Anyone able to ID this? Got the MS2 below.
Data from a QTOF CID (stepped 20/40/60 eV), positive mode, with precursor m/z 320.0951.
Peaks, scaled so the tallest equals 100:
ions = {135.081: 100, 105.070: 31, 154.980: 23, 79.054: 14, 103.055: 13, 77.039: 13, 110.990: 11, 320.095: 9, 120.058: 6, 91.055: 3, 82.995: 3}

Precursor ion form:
[M+H]+
Neutral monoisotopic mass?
319.0878
Can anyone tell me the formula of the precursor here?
C16H18NO4S+
Identify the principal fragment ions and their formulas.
154.980 C6H3O3S+; 135.081 C9H11O+; 105.070 C8H9+; 103.055 C8H7+; 79.054 C6H7+
Propose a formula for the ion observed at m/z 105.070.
C8H9+
Which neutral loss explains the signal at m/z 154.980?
C10H15NO
Telltale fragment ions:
91.055 = benzyl/tropylium; 77.039 = phenyl
What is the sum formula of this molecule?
C16H17NO4S
double_bond_equivalents:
9
Groups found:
carboxylic acid; amide; methoxy; benzene ring; thiophene
Output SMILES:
c1(C(=O)O)ccc(C(=O)N(C)CCc2ccccc2OC)s1
